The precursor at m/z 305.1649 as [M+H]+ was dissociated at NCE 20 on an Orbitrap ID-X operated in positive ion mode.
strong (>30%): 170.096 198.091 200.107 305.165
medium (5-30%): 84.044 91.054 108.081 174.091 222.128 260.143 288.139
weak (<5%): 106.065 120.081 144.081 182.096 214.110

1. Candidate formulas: C20H20N2O (+0.2 ppm), C12H21F5N2O (+0.7 ppm), C10H18F2N8O (+1.5 ppm), C7H19F3N8O2 (-2.2 ppm), C17H21FN2O2 (-3.6 ppm); 11 CHNOPSFCl formulas within 5 ppm
2. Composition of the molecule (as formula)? C20H20N2O
3. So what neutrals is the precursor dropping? CH3NO (formamide (or NH3 + CO)) to 260.143
4. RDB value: 12
5. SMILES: Cc1[nH]c2ccccc2c1C1CCC(=O)N1Cc1ccccc1
